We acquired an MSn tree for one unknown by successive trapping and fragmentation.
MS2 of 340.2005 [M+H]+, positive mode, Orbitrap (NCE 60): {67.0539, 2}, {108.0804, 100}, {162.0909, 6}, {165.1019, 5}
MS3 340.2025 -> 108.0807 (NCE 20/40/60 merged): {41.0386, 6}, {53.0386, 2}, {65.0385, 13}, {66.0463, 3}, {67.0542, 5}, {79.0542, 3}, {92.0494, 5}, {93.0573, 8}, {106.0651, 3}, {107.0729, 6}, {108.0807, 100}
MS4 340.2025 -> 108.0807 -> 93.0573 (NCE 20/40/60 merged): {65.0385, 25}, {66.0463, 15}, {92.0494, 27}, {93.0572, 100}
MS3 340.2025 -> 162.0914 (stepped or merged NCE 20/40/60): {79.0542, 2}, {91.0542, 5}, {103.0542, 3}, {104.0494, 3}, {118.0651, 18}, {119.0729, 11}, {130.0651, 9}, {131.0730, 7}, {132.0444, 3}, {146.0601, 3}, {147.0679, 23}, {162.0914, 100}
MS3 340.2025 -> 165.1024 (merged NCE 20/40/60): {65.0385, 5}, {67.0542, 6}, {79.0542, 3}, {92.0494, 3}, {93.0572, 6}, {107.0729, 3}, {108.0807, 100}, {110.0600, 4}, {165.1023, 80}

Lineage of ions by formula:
C20H26N3O2+ -(C13H16N2O2)-> C7H10N+ -(CH3)-> C6H7N+
C20H26N3O2+ -(C10H14N2O)-> C10H12NO+
C20H26N3O2+ -(C11H13NO)-> C9H13N2O+
Q: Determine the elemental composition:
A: C20H25N3O2
Q: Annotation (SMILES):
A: COc1ccc2c(ccn2CCCNC(=O)Cn2c(C)ccc2C)c1
